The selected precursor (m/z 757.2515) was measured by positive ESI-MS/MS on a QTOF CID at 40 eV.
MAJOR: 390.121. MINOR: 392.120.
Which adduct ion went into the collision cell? [2M+Na]+
Uncharged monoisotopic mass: 367.1314
Write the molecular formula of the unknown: C15H21N5O4S
